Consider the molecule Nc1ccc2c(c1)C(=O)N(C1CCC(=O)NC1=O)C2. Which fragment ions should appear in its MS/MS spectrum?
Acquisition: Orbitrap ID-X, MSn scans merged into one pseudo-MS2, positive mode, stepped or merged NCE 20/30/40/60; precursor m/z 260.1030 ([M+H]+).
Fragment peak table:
77.0385   100 <C6H5+>; 79.0542   61; 92.0494   73 <C6H6N+>; 95.0491   53; 104.0494   109 <C7H6N+>; 106.0650   591 <C7H8N+>; 120.0442   96 <C7H6NO+>; 131.0603   273 <C8H7N2+>; 132.0442   63 <C8H6NO+>; 149.0708   1000 <C8H9N2O+>; 187.0865   229 <C11H11N2O+>; 260.1031   54 <C13H14N3O3+>
